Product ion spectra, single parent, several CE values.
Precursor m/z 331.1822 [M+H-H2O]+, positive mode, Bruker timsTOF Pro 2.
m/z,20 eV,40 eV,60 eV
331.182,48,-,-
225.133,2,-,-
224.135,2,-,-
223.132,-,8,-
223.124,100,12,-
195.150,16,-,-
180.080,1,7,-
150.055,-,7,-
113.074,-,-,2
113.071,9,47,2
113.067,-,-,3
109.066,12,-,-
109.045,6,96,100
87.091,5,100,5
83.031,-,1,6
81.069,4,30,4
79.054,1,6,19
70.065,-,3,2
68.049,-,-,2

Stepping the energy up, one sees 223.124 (C12H16FN2O+) lose its lead to 109.045 (C7H6F+).
{"formula": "C19H25FN2O3", "smiles": "O=C(Cc1cccc(F)c1)N1CCN(C(=O)CC2(O)CCCC2)CC1"}
